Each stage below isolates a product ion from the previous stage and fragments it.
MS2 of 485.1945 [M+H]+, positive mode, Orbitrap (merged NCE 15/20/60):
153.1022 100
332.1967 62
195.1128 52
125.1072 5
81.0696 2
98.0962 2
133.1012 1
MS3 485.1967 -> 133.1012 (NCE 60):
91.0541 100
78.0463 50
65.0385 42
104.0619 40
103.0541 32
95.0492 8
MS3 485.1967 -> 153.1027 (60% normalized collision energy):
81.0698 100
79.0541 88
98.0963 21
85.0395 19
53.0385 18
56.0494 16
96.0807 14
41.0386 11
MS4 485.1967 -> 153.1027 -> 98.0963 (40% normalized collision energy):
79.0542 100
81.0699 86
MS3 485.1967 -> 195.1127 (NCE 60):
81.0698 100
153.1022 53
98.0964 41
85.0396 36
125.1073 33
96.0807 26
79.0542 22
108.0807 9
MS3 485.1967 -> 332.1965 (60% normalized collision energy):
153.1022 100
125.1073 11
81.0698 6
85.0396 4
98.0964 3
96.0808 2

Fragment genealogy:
C25H30ClN4O4+ -(C17H17ClN2O3)-> C8H13N2O+ -(C2HNO)-> C6H12N+
C25H30ClN4O4+ -(C15H15ClN2O2)-> C10H15N2O2+
C25H30ClN4O4+ -(C7H4ClNO)-> C18H26N3O3+
Which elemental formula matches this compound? C25H29ClN4O4. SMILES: CCOc1ccc(NC(=O)CC2C(=O)NC3CCCCC3N2C(=O)Nc2cccc(Cl)c2)cc1.
